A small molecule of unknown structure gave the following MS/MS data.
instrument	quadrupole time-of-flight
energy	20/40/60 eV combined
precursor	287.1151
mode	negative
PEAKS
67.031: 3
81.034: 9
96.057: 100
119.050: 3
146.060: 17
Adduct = [M-H]-
Neutral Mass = 288.1222
Fragments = 146.060 C9H8NO-, 96.057 C4H6N3-, 67.031 C3H3N2-
Formula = C14H16N4O3
Rdbe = 9
Smiles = Cn1ncc(CN2CCOc3ccccc3C2C(=O)O)n1
